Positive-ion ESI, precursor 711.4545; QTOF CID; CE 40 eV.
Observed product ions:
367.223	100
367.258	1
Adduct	[2M+Na]+
Neutral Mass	344.2325
Formula	C18H28N6O
